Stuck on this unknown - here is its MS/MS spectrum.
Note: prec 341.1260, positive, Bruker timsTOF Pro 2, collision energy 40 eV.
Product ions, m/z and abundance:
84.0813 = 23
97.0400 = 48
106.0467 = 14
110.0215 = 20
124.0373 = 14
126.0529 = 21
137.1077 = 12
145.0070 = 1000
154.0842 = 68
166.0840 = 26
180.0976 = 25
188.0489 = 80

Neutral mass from [M+H]+: 341.1260 - 1.0073 = 340.1187 Da.
Of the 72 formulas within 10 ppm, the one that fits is C12H19F3N4O2S (+1.9 ppm, RDBE 4).
Interpretation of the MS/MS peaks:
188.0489 C6H10N3O2S+, loss of C6H10F3N
154.0842 C6H11F3N+, loss of C6H9N3O2S
145.0070 C4H5N2O2S+, loss of C8H15F3N2
Candidate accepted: N1(CC(F)(F)F)CCN(S(=O)(=O)c2cnn(C)c2)C(C)(C)C1, C12H19F3N4O2S.
